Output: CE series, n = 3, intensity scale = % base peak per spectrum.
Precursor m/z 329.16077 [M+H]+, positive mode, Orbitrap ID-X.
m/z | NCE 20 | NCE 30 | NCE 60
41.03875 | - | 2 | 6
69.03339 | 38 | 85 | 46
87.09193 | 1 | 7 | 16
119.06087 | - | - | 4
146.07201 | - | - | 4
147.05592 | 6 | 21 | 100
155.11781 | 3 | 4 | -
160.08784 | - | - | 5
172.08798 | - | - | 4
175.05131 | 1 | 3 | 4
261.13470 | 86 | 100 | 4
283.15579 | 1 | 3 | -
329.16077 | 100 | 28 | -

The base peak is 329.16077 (C17H21N4O3+) when the collision energy is low and 147.05592 (C8H7N2O+) when it is high.
1. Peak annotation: 261.13470 C13H17N4O2+; 147.05592 C8H7N2O+; 87.09193 C4H11N2+; 69.03339 C4H5O+
2. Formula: C17H20N4O3
3. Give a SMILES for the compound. C(=O)(C1CC(=O)Nc2ncccc21)N1CCN(C(=O)C2CC2)CC1
